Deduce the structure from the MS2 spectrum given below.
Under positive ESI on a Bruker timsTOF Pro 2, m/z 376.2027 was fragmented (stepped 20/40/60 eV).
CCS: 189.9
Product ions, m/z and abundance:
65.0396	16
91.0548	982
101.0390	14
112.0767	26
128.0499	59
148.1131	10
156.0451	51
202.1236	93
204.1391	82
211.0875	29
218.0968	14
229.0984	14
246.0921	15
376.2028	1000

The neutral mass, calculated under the [M+H]+ assumption, is 376.2027 - 1.0073 = 375.1954 Da.
Only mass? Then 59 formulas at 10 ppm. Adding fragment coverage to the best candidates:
C20H26FN3O3 -1.1 ppm, 95%
C23H25N3O2 +2.0 ppm, 96%
C16H22FN9O +6.1 ppm, 95%
C20H29N3O2S -7.0 ppm, 95%
Top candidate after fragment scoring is C23H25N3O2 at +2.0 ppm with RDBE 13.
Formulas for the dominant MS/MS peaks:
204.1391 C13H18NO+, loss of C10H8N2O
202.1236 C13H16NO+, loss of C10H10N2O
156.0451 C10H6NO+, loss of C13H20N2O
128.0499 C9H6N+, loss of C14H20N2O2
91.0548 C7H7+, loss of C16H19N3O2; benzyl/tropylium
Fragments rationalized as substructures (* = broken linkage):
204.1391 *CC1CN(Cc2ccccc2)CCCO1
202.1236 *CC1CN(Cc2ccccc2)CCCO1
156.0451 *C(=O)c1ccnc2ccccc12
128.0499 *c1ccnc2ccccc12
Taken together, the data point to O=C(NCC1CN(Cc2ccccc2)CCCO1)c1ccnc2ccccc12 (C23H25N3O2).
